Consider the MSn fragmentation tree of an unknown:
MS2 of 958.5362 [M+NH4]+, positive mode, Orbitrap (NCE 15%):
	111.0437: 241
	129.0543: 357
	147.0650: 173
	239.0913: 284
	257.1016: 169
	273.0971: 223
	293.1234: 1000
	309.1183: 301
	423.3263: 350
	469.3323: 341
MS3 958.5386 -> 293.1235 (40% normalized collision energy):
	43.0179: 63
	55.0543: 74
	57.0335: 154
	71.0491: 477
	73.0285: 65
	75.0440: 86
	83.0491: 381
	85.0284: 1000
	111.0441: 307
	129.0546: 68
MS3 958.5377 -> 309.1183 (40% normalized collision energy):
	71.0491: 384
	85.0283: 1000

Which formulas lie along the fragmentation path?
C48H80NO18+ -(C36H59NO10)-> C12H21O8+
C48H80NO18+ -(C36H59NO9)-> C12H21O9+
formula: C48H76O18
smiles: CC1CCC2(C(=O)O)CCC3(C(=O)O)C(=CCC4C5(C)CCC(OC6OC(CO)C(O)C(OC7OC(C)C(OC8OC(C)C(O)C(O)C8O)C(O)C7O)C6O)C(C)(C)C5CCC43C)C2C1C
